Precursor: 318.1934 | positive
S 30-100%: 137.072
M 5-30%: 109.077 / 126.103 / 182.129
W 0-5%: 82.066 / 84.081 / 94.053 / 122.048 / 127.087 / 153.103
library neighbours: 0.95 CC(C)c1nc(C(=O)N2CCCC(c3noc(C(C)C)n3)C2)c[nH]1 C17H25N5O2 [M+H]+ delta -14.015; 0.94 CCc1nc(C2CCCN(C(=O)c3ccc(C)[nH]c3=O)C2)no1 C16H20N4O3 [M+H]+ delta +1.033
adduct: [M+H]+
formula: C16H23N5O2
fragments: 182.129 C9H16N3O+; 137.072 C7H9N2O+; 126.103 C6H12N3+; 109.077 C6H9N2+
smiles: c1(CC)nc(C2CCCN(C(=O)c3c[nH]c(C(C)C)n3)C2)no1
instrument: Bruker timsTOF Pro 2
collision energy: 40 eV
ccs: 177.8
